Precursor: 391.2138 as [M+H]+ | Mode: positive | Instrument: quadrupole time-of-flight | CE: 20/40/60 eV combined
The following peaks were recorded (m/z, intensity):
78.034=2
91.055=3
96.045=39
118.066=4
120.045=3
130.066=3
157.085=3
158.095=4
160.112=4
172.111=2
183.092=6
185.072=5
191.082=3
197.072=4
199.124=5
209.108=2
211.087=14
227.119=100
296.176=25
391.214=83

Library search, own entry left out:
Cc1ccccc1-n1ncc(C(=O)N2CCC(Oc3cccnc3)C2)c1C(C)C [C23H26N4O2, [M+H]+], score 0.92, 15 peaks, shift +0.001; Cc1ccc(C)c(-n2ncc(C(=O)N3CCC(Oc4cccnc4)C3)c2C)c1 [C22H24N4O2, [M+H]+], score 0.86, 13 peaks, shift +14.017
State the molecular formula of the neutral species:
C23H26N4O2
Single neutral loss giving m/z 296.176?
C5H5NO
Which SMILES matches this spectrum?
Cc1ccc(-n2ncc(C(=O)N3CCC(Oc4cccnc4)C3)c2C(C)C)cc1
